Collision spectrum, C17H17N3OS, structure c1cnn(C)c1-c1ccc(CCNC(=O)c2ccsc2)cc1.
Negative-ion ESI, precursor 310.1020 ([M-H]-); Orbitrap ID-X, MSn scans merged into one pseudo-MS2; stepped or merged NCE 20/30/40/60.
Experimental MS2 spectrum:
big peaks, 30-100%: [156.0691 [C10H8N2-],171.0924 [C11H11N2-]]
mid-size peaks, 5-30%: [126.0012 [C5H4NOS-],310.1009 [C17H16N3OS-],41.9984 [CNO-]]
small peaks, 0-5%: [82.9957 [C4H3S-]]
